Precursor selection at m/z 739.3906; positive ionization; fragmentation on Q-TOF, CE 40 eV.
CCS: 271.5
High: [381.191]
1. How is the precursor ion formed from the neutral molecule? [2M+Na]+
2. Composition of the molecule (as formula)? C19H26N4O3
